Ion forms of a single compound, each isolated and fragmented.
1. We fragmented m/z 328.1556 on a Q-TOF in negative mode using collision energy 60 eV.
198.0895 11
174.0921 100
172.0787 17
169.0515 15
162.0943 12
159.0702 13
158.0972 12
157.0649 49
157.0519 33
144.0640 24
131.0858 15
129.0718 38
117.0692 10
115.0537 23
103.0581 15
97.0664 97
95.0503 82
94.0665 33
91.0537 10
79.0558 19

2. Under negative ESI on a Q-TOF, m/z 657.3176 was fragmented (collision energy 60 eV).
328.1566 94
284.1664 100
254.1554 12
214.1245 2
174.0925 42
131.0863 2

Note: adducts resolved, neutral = 329.1629 from 328.1556 as [M-H]-; 329.1624 from 657.3176 as [2M-H]-.
Formula: C19H23NO4
Fragments: from the [M-H]- precursor, 174.0921 C11H12NO-; 157.0649 C11H9O-; 129.0718 C10H9-; 97.0664 C6H9O-; 95.0503 C6H7O-
Name: (3aS,7aS)-2-(1-benzylcyclopropanecarbonyl)-octahydropyrano[3,4-c]pyrrole-7a-carboxylic acid
Smiles: O=C(N1CC2COCCC2(C(=O)O)C1)C1(Cc2ccccc2)CC1
